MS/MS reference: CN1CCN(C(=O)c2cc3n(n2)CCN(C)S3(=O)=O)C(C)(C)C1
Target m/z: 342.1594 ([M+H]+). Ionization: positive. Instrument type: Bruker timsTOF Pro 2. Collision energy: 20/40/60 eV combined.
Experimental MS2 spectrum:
{257.071, 1.00} C9H13N4O3S+
{342.160, 0.51} C14H24N5O3S+
{213.045, 0.50} C7H9N4O2S+
{214.031, 0.34}
{86.097, 0.03} C5H12N+
{155.987, 0.02} C4H2N3O2S+
CCS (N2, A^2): 186.7
